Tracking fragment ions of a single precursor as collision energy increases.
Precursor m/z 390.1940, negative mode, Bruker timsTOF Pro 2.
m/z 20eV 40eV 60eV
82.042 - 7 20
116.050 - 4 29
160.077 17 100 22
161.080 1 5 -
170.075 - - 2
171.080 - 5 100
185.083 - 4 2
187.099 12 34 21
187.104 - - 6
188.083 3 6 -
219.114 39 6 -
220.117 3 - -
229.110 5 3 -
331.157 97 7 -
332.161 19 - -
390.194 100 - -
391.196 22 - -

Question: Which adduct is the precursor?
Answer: [M-H]-
Question: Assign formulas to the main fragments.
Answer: 331.157 C20H19N4O-; 219.114 C12H15N2O2-; 187.099 C10H11N4-; 160.077 C10H10NO-; 116.050 C8H6N-; 82.042 C3H4N3-
Question: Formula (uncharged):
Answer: C22H25N5O2
Question: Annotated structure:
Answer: CC(=O)NC(CC(=O)NC(c1ccccc1)c1n[nH]c(C)n1)c1ccc(C)cc1
Question: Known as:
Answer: 3-acetamido-N-[(5-methyl-1H-1,2,4-triazol-3-yl)(phenyl)methyl]-3-(4-methylphenyl)propanamide
